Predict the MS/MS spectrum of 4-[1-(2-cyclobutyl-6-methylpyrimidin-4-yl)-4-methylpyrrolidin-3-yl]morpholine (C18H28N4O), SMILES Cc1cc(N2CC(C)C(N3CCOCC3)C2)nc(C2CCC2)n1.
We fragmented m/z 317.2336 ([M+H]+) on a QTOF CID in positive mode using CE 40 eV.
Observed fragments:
- high (over 30%): 247.1564 [C13H19N4O+]	289.2029 [C16H25N4O+]	317.2342 [C18H29N4O+]
- mid (5 to 30%): 112.0764 [C6H10NO+]	136.0875 [C7H10N3+]	148.0878 [C8H10N3+]	164.1191 [C9H14N3+]	176.1189 [C10H14N3+]	202.1348 [C12H16N3+]	230.1655 [C14H20N3+]	275.1873 [C15H23N4O+]
- low (up to 5%): 154.1238 [C9H16NO+]	188.1192 [C11H14N3+]
Ion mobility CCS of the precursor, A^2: 186.2
